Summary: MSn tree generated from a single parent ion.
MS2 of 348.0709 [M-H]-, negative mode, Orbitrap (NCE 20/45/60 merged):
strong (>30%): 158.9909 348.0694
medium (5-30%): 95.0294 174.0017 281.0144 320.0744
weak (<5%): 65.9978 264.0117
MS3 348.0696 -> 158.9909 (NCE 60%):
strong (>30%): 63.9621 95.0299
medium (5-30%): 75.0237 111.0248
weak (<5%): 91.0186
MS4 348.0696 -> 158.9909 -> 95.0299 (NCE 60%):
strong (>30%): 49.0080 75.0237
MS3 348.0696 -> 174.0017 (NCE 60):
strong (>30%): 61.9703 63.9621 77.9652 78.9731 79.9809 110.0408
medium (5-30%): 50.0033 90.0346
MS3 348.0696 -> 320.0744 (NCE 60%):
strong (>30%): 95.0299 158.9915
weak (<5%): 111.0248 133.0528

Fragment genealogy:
C17H15FNO4S- -(CO)-> C16H15FNO3S-
- What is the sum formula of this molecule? C17H16FNO4S
- Write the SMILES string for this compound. O=S(=O)(Nc1ccc2c(c1)OC1(CCCC1)O2)c1ccc(F)cc1
